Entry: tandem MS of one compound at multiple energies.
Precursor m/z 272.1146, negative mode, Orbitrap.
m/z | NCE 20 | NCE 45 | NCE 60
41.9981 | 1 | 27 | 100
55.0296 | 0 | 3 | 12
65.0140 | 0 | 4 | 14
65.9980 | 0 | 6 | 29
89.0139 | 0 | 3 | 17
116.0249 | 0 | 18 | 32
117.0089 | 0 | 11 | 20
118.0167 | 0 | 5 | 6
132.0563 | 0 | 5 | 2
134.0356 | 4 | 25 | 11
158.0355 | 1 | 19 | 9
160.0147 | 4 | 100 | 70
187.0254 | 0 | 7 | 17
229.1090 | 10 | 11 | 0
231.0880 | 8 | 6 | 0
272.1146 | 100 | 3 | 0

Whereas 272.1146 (C13H14N5O2-) is the most intense fragment under gentle conditions, 41.9981 (CNO-) prevails under harsh ones.
1. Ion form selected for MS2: [M-H]-
2. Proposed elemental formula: C13H15N5O2
3. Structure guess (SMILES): Cc1noc(-c2ccc(NC(=O)N3CCCC3)cn2)n1
